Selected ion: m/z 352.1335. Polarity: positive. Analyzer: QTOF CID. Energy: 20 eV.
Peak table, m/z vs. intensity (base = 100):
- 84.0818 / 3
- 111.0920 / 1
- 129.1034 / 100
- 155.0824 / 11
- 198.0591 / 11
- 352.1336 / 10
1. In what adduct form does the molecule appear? [M+H]+
2. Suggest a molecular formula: C16H21N3O4S
3. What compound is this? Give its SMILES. CN1CCCC(NC(=O)NCC2CS(=O)(=O)c3ccccc32)C1=O
4. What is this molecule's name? 3-[(1,1-dioxo-2,3-dihydro-1lambda6-benzothiophen-3-yl)methyl]-1-(1-methyl-2-oxopiperidin-3-yl)urea
